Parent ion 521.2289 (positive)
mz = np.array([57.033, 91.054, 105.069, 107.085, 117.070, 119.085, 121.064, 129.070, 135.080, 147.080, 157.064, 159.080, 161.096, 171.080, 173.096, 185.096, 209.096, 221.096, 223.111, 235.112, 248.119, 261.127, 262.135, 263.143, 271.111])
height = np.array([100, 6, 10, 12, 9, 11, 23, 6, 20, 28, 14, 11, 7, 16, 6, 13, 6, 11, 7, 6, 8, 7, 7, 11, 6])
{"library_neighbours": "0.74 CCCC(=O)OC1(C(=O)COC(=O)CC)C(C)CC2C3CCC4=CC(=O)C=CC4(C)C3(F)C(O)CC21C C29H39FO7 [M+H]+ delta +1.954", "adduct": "[M+H]+", "candidate_formulas": "C29H38ClFO3S (+0.4 ppm), C38H32S (-1.6 ppm), C28H37ClO7 (-2.2 ppm), C17H32F4N8O4S (+2.5 ppm); 172 CHNOPSFCl formulas within 5 ppm", "formula": "C28H37ClO7", "class": "Pregnane steroids", "smiles": "CCC(=O)OCC(=O)C1(OC(=O)CC)C(C)CC2C3CCC4=CC(=O)C=CC4(C)C3(Cl)C(O)CC21C", "name": "Beclomethasone dipropionate", "instrument": "Orbitrap ID-X", "collision_energy": "NCE 60"}
